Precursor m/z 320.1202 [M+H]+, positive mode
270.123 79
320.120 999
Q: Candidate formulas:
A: C9H23FN3O4PS (-0.5 ppm), C16H15F2N3O2 (-1.0 ppm), C9H21NO11 (+4.6 ppm); 28 CHNOPSFCl formulas within 5 ppm
Q: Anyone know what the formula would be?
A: C16H15F2N3O2
Q: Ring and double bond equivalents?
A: 10
Q: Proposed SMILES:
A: O=C(c1cc2ccncc2c(=O)[nH]1)N1CCC2(CC1)CC2(F)F
Q: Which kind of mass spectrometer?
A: Orbitrap ID-X
Q: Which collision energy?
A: NCE 20%
